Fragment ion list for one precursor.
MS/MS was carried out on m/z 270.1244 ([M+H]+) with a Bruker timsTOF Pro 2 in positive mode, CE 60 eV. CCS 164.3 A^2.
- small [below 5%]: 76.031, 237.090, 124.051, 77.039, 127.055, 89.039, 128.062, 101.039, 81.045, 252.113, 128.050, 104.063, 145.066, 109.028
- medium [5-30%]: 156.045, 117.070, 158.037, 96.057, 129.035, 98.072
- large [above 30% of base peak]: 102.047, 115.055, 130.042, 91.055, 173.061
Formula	C15H15N3O2
Name	5-ethyl-N-(1-methyl-1H-pyrazol-3-yl)-1-benzofuran-3-carboxamide
Smiles	CCc1ccc2occ(C(=O)Nc3ccn(C)n3)c2c1
